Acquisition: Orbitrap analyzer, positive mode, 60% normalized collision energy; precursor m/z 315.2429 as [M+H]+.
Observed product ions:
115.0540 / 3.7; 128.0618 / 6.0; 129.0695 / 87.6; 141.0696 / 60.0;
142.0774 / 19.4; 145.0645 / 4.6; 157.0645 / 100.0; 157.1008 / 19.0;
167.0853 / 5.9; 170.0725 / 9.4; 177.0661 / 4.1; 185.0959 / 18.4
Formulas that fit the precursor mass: C20H30N2O (-0.6 ppm), C15H30F4N2 (+3.5 ppm), C13H27FN8 (+4.3 ppm); 5 CHNOPSFCl formulas within 5 ppm. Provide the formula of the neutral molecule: C20H30N2O. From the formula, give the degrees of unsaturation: 7. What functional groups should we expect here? secondary amine, tertiary amine, benzene ring. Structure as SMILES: CCOc1ccc2ccccc2c1CNCCCN(CC)CC.
